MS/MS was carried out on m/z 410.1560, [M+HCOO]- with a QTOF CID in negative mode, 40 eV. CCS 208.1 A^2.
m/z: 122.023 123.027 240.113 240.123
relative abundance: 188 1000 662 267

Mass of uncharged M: 365.1562
Molecular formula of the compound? C21H23N3OS
Fragment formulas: 240.113 C14H14N3O-; 123.027 C7H7S-
Fragment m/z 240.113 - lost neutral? C8H10O2S
Structure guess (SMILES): Cc1nn(-c2ccccc2)c(C)c1NC(=O)CCSCc1ccccc1
